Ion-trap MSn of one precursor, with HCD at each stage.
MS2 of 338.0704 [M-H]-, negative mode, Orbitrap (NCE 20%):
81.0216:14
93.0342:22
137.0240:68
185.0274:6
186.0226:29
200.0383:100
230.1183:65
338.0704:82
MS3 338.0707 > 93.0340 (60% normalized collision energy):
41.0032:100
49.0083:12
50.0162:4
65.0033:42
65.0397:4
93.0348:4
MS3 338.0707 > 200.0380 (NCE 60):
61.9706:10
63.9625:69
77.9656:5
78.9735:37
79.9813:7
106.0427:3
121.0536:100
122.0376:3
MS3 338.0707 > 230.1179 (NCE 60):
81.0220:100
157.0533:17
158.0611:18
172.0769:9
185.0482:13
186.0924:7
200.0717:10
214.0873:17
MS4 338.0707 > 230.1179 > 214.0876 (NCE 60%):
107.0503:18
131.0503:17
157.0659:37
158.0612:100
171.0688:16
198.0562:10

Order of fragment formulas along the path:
C15H16NO6S- -(C9H11NO5S)-> C6H5O-
C15H16NO6S- -(C7H6O3)-> C8H10NO3S-
Question: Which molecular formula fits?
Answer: C15H17NO6S
Question: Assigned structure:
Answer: COc1ccc(S(=O)(=O)NCc2cc(C(=O)O)c(C)o2)cc1C
